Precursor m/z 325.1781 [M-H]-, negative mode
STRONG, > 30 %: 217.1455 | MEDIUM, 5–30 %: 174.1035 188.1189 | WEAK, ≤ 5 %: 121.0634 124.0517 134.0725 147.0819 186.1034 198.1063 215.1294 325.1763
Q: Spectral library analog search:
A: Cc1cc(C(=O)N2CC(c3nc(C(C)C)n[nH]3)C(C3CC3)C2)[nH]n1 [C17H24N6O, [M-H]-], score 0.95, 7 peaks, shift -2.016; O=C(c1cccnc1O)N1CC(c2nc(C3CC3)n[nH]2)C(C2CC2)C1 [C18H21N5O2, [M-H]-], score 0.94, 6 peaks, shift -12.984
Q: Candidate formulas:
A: C17H22N6O (-0.4 ppm), C15H31ClO5 (-1.9 ppm), C16H32ClFOS (+2.2 ppm), C14H23FN6O2 (-3.9 ppm); 32 CHNOPSFCl formulas within 10 ppm
Q: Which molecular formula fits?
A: C17H22N6O
Q: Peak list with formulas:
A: 217.1455 C12H17N4-; 188.1189 C11H14N3-; 174.1035 C10H12N3-; 134.0725 C7H8N3-
Q: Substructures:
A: amide; pyrrolidine; pyrazole
Q: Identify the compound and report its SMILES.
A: Cc1cc(C(=O)N2CC(c3nc(C4CC4)n[nH]3)C(C3CC3)C2)[nH]n1
Q: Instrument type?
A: Bruker timsTOF Pro 2
Q: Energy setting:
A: 40 eV
Q: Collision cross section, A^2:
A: 194.1
